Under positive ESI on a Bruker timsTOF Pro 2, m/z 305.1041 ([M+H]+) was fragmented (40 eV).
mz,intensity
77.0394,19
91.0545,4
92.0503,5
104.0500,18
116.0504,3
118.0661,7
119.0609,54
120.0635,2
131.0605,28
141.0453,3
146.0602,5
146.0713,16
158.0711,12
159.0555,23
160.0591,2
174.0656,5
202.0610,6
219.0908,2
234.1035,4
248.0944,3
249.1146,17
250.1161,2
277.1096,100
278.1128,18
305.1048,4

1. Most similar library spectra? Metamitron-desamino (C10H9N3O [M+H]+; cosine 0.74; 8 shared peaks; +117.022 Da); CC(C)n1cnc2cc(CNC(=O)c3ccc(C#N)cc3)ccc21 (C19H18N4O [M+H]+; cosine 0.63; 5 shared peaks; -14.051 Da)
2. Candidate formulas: C8H14FN8O2P (+2.3 ppm), C17H12N4O2 (+2.6 ppm), C11H19F3O4S (+4.0 ppm), C12H12F4N4O (+6.9 ppm); 52 CHNOPSFCl formulas within 10 ppm
3. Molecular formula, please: C17H12N4O2
4. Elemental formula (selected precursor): C17H13N4O2+
5. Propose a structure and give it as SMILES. Cc1cccc2c1[nH]c(=O)n1nc(-c3ccccc3)c(=O)nc21
